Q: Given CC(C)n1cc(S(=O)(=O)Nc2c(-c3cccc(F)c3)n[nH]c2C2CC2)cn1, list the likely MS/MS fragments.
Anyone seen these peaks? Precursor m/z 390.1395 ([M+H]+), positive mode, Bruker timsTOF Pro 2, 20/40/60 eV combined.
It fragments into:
strong (>30%): 390.140 [C18H21FN5O2S+] 216.094 [C12H11FN3+]
medium (5-30%): 123.048 122.041 199.068 [C12H8FN2+] 95.061 201.071 150.060
CCS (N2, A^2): 191.8
